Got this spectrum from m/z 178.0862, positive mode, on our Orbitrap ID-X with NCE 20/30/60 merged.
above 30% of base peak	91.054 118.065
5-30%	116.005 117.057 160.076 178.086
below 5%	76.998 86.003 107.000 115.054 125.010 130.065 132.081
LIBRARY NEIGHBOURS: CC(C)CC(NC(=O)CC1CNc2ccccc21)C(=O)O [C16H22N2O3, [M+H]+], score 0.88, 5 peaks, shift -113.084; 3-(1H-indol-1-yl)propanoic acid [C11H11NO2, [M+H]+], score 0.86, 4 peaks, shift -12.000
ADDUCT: [M+H]+
FORMULA: C10H11NO2
DIAGNOSTIC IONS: 91.054 = benzyl/tropylium
SMILES: C1(CC(=O)O)CNc2ccccc21
